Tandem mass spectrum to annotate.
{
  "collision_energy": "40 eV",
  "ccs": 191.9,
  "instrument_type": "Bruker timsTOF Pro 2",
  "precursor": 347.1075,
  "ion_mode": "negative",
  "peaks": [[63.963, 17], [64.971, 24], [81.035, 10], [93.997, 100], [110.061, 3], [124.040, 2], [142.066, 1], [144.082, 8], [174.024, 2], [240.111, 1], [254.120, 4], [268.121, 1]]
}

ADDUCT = [M-H]-
NEUTRAL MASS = 348.1144
FRAGMENTS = 254.120 C16H16NO2-, 144.082 C10H10N-, 93.997 CH4NO2S-, 81.035 C5H5O-, 64.971 HO2S-, 63.963 O2S-
FORMULA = C17H20N2O4S
RDBE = 9
SMILES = CNS(=O)(=O)c1cc(C(=O)NCC2(c3ccccc3)CC2)c(C)o1
